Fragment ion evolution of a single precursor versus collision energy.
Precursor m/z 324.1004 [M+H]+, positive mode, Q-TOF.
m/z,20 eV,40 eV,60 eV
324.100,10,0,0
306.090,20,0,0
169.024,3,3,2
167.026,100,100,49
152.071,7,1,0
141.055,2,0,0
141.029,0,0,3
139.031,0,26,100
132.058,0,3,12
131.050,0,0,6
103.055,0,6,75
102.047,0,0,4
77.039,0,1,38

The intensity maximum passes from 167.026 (C9H8ClO+) at low energy to 139.031 (C8H8Cl+) at high energy.
{"fragments": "306.090 C16H17ClNO3+; 167.026 C9H8ClO+; 139.031 C8H8Cl+; 103.055 C8H7+; 77.039 C6H5+", "formula": "C16H18ClNO4", "smiles": "C1CC(C(=O)O)CC1C(=O)NCc1cc(Cl)cc2c1OCC2"}
